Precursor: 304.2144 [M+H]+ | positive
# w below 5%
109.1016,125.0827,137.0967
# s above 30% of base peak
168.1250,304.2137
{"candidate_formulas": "C15H30ClN3O (-2.0 ppm), C16H25N5O (+4.0 ppm), C13H29N5OS (-7.1 ppm), C11H25F4N5 (+8.3 ppm), C15H29NO5 (+8.4 ppm); 8 CHNOPSFCl formulas within 10 ppm", "formula": "C16H25N5O", "fragments": "168.1250 C7H14N5+; 109.1016 C8H13+", "groups": "amide; piperazine", "smiles": "Cc1n[nH]c(N2CCN(C(=O)CC3CC4CCC3C4)CC2)n1", "instrument": "Bruker timsTOF Pro 2", "collision_energy": "20 eV", "ccs": "178.9"}
